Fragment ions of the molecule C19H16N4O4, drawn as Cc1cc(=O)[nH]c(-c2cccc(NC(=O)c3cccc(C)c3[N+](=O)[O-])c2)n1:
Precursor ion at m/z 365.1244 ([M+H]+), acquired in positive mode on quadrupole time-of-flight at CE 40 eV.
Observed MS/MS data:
# s (30-100%)
84.045, 164.035, 201.090, 318.123
# m (5-30%)
65.039, 106.042, 118.053, 135.044, 147.031, 173.095, 200.083, 228.077, 235.087, 275.118, 290.130, 365.124
CCS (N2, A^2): 190.5
